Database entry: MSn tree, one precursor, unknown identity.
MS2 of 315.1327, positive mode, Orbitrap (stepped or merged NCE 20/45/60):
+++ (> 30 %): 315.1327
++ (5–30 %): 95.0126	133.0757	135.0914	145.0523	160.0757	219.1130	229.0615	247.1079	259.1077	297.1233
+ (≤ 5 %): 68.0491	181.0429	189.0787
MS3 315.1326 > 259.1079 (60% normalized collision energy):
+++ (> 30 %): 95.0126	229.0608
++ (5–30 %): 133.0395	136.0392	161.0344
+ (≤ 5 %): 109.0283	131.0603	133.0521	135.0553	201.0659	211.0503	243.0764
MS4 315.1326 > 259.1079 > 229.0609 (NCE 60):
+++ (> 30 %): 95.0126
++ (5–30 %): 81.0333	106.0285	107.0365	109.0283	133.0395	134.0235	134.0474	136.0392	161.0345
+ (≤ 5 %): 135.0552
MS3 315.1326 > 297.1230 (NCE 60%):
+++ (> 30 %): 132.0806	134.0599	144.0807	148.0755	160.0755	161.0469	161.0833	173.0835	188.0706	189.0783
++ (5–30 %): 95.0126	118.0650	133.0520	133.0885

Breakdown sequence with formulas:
C17H19N2O4+ -(C3H4O)-> C14H15N2O3+ -(C2H6)-> C12H9N2O3+
C17H19N2O4+ -(H2O)-> C17H17N2O3+
Ionized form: [M+H]+. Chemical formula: C17H18N2O4. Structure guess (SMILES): c1cc(NC(=O)c2ccco2)cc(N2CCCCC2=O)c1OC.
